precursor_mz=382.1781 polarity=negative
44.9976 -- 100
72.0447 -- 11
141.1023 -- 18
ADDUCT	[M+HCOO]-
NEUTRAL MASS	337.1802
CANDIDATE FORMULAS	C17H24FN3O3 (-0.8 ppm), C12H25ClFN7O (+1.7 ppm), C17H27ClF3N (+4.4 ppm); 16 CHNOPSFCl formulas within 5 ppm
FORMULA	C17H24FN3O3
RDBE	7
SMILES	CCOc1ccc(CNC(=O)N2CCCC(C(=O)NC)C2)cc1F
INSTRUMENT	Orbitrap ID-X
COLLISION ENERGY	60% (normalized)
